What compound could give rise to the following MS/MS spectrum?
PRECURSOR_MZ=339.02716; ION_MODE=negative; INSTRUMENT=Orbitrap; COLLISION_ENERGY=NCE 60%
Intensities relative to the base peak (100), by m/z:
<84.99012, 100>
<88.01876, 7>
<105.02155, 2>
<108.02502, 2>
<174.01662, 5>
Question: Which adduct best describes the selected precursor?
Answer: [M-H]-
Question: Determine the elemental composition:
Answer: C11H11F3N2O5S
Question: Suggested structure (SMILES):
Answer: O=C(O)c1ccc(OC(F)(F)F)c(NS(=O)(=O)N2CCC2)c1
